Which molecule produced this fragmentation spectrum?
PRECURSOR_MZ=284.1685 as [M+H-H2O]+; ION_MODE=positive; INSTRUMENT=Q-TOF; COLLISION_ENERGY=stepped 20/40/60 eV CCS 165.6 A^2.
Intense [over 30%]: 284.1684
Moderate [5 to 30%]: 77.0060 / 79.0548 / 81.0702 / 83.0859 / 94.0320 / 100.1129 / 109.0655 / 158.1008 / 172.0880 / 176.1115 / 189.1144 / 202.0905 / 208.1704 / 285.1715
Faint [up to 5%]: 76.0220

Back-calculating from [M+H-H2O]+, 284.1685 + 17.0033 yields a neutral mass of 301.1718 Da.
12 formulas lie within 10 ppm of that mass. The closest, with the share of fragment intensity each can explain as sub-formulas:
C13H21F2N5O +1.2 ppm, 57%
C15H27NO3S +2.1 ppm, 86%
C8H24FN7O2S +7.2 ppm, 76%
C10H25F2N5OS -10.0 ppm, 68%
Result: C15H27NO3S explains the most MS/MS signal at +2.1 ppm, RDBE 3.
Diagnostic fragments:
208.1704 C13H22NO+, loss of C2H4OS
202.0905 C9H16NO2S+, loss of C6H10
176.1115 C8H18NOS+, loss of C7H8O
158.1008 C8H16NS+, loss of C7H10O2
109.0655 C7H9O+, loss of C8H17NOS
100.1129 C6H14N+, loss of C9H12O2S
81.0702 C6H9+, loss of C9H17NO2S
79.0548 C6H7+, loss of C9H19NO2S
77.0060 C2H5OS+, loss of C13H21NO
Match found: C15H27NO3S / CCC1(CC)CN(C(=O)CC2(O)CCCC2)CCS1=O
